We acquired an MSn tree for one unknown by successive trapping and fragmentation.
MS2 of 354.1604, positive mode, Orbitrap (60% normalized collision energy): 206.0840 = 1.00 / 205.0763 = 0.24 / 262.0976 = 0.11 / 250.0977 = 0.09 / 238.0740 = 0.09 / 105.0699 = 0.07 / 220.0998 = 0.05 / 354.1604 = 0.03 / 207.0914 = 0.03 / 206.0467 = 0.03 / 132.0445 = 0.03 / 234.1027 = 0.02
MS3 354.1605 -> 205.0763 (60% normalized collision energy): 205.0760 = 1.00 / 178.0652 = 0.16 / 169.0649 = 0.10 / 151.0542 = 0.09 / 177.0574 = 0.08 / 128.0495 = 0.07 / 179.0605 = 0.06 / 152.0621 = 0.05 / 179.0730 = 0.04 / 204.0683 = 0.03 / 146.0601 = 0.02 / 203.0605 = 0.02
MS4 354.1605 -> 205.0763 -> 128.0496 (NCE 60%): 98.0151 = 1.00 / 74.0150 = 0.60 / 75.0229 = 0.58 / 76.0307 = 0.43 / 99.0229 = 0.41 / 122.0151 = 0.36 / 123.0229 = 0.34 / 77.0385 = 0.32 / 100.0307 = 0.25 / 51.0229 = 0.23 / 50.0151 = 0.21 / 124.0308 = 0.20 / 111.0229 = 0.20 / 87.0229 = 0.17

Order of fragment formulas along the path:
C23H20N3O+ -(C9H11NO)-> C14H9N2+ -(C5H3N)-> C9H6N+
Adduct	[M+H]+
Formula	C23H19N3O
Class	Quinoline carboxamides
Smiles	O=C(NCCc1ccccc1)c1cc(-c2cccnc2)nc2ccccc12
Name	N-(2-phenylethyl)-2-(pyridin-3-yl)quinoline-4-carboxamide
